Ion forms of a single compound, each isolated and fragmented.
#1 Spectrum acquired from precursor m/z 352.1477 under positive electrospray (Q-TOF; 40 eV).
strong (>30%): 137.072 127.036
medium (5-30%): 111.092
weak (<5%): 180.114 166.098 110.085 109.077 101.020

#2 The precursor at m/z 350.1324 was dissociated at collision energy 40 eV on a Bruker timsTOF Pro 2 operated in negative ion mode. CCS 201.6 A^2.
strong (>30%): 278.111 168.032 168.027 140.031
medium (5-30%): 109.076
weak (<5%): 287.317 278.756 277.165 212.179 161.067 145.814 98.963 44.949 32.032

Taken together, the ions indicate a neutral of 351.1404 from 352.1477 as [M+H]+; 351.1397 from 350.1324 as [M-H]-.
{"formula": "C17H19F2N3O3", "fragments": "from the [M+H]+ precursor, 127.036 C7H5F2+; 111.092 C6H11N2+", "smiles": "Cc1nn(C)c(C)c1C(=O)N(CCC(=O)O)Cc1ccc(F)c(F)c1"}
